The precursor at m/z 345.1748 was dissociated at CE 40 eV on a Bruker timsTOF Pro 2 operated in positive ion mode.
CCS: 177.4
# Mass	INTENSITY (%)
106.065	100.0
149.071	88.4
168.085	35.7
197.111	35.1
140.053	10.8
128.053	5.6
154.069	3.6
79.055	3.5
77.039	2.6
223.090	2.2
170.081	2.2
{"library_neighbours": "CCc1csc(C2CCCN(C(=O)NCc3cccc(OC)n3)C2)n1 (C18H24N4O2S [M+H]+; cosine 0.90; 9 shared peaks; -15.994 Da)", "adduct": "[M+H]+", "candidate_formulas": "C13H27F2N2O4P (-0.4 ppm), C18H30ClO2P (+1.0 ppm), C18H24N4OS (+1.3 ppm), C13H24F4N4S (+5.1 ppm), C13H30FN2O3PS (-6.8 ppm); 50 CHNOPSFCl formulas within 10 ppm", "formula": "C18H24N4OS", "smiles": "CCc1csc(C2CCCN(C(=O)NCc3ncccc3C)C2)n1"}
